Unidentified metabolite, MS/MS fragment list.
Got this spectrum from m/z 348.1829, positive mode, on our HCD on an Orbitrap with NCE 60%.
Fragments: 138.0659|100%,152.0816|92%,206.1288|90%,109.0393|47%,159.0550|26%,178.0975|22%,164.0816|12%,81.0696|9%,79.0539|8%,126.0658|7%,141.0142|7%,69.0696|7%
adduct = [M+H]+
neutral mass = 347.1758
formula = C17H22FN5O2
smiles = C1CC(COc2ncnc(CC)c2F)CCN1c1nccc(OC)n1
